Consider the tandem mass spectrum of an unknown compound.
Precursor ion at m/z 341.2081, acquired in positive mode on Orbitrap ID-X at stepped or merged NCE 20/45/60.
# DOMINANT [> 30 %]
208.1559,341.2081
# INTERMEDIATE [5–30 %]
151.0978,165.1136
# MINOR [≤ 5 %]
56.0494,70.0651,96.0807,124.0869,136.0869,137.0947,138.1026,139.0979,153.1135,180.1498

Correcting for [M+H]+, the parent compound comes out at 341.2081 - 1.0073 = 340.2008 Da.
Mass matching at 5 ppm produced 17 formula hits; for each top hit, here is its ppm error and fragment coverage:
C18H32N2S2 +0.4 ppm, 4%
C18H24N6O -1.0 ppm, 100%
C10H26ClFN10 -1.8 ppm, 5%
C13H24F4N6 +2.8 ppm, 15%
C15H25FN6O2 -4.3 ppm, 100%
Tied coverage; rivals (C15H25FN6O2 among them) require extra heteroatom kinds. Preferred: C18H24N6O, -1.0 ppm, RDBE 10.
Major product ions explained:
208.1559 C10H18N5+, loss of C8H7NO
165.1136 C8H13N4+, loss of C10H12N2O
153.1135 C7H13N4+, loss of C11H12N2O
151.0978 C7H11N4+, loss of C11H14N2O
124.0869 C6H10N3+, loss of C12H15N3O
70.0651 C4H8N+, loss of C14H17N5O
Parts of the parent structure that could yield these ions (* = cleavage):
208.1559 *N1CCN(c2cnnc(N(C)C)c2)CC1
124.0869 *c1cnnc(N(C)C)c1
Pretty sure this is Cc1cccc(NC(=O)N2CCN(c3cnnc(N(C)C)c3)CC2)c1 - formula checks out as C18H24N6O.
